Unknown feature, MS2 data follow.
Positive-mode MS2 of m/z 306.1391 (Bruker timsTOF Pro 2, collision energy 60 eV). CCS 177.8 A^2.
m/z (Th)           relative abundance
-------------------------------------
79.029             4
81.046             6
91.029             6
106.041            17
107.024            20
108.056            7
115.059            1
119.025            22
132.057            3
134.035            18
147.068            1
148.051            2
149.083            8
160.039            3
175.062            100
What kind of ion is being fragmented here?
[M+H]+
Provide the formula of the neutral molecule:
C14H19N5OS
Which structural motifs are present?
urea, thioether, pyridine
Proposed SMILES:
Cc1nc2ccc(NC(=O)NCC3(C)CCCS3)cn2n1
